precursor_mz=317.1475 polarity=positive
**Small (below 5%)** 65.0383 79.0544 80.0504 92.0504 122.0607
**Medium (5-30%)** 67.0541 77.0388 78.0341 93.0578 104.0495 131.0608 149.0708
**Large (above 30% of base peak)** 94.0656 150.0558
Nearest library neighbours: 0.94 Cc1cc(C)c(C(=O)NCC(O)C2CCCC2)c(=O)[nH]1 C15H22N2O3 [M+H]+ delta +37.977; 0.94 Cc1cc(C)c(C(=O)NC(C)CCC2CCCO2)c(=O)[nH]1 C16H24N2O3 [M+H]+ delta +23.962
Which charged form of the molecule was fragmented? [M+H]+
Calc. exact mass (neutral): 316.1399
Which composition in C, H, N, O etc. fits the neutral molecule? C15H19F3N2O2
Product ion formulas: 150.0558 C8H8NO2+; 131.0608 C8H7N2+; 94.0656 C6H8N+; 93.0578 C6H7N+; 77.0388 C6H5+
Ring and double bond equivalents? 6
What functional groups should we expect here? amide, pyridine, trifluoromethyl
Structure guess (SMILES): Cc1cc(C)c(C(=O)N(CCC(F)(F)F)CC2CC2)c(=O)[nH]1
Instrument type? Bruker timsTOF Pro 2
CE: 60 eV
CCS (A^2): 165.1
